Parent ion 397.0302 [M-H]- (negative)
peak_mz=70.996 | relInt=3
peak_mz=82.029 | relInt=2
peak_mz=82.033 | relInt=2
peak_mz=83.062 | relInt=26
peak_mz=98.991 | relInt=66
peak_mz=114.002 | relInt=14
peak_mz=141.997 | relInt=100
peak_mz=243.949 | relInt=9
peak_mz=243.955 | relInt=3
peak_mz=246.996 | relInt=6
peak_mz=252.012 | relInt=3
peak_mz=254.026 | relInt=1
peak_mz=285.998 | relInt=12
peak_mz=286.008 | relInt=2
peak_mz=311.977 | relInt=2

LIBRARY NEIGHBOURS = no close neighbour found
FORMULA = C16H16Cl2N4O2S
FRAGMENTS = 285.998 C11H10Cl2N3S-; 243.949 C8H4Cl2N3S-; 141.997 C5H4NO2S-; 114.002 C4H4NOS-; 98.991 C4H3OS-
SMILES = CC(C)n1c(SC2CCC(=O)NC2=O)nnc1-c1ccc(Cl)cc1Cl
INSTRUMENT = Bruker timsTOF Pro 2
COLLISION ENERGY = 40 eV
CCS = 189.4
